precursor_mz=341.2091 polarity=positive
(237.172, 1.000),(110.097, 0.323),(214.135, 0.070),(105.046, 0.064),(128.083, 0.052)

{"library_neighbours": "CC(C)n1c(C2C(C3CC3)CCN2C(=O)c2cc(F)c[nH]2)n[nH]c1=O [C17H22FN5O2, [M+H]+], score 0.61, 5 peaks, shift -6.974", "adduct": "[M+H]+", "formula": "C18H24N6O", "precursor_ion": "C18H25N6O+", "fragments": "237.172 C12H21N4O+, 214.135 C13H16N3+, 128.083 C5H10N3O+, 110.097 C7H12N+, 105.046 C6H5N2+", "smiles": "CC(C)n1c(C2C(C3CC3)CCN2Cc2cc(C#N)c[nH]2)n[nH]c1=O", "instrument": "Bruker timsTOF Pro 2", "collision_energy": "20 eV", "ccs": "186.2"}
